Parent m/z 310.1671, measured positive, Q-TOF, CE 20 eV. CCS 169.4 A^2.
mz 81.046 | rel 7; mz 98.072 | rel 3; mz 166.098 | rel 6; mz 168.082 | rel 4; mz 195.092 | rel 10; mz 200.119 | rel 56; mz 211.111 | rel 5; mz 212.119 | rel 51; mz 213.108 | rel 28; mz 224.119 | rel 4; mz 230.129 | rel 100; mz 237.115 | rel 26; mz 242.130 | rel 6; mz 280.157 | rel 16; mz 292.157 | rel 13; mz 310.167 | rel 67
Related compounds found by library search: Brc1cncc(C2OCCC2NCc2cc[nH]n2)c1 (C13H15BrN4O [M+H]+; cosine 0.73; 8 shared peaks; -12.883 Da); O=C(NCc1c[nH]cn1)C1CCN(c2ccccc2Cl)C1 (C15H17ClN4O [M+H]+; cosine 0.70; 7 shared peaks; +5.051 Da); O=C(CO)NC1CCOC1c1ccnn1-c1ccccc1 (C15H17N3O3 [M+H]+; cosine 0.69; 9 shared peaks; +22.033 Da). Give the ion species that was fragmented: [M+H]+. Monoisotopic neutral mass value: 309.1590. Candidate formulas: C17H19N5O (+2.8 ppm), C9H23N7O3S (+4.9 ppm), C16H23NO5 (+7.1 ppm); 21 CHNOPSFCl formulas within 10 ppm. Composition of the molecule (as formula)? C17H19N5O. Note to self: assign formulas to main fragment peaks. 292.157 C17H18N5+; 280.157 C16H18N5+; 230.129 C13H16N3O+; 212.119 C13H14N3+; 200.119 C12H14N3+; 195.092 C13H11N2+; 166.098 C8H12N3O+; 81.046 C4H5N2+. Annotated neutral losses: H2O (water) to 292.157; CH2O (formaldehyde) to 280.157. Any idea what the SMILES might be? c1ccc(-n2nccc2C2OCCC2NCc2ncc[nH]2)cc1.
